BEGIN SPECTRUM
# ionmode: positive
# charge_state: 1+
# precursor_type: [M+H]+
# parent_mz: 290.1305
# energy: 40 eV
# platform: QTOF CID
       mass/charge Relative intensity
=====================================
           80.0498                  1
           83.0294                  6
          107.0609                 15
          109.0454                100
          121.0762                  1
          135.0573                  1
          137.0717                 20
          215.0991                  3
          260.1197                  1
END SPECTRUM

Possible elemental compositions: C15H16FN3O2 (+2.0 ppm), C12H20ClF4N (+4.1 ppm), C18H15N3O (+5.9 ppm), C11H22ClF2NO3 (-8.3 ppm); 25 CHNOPSFCl formulas within 10 ppm
Suggest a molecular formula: C15H16FN3O2
Tentative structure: C(C(=O)NCc1ccccc1F)n1cc2c(n1)CCOC2
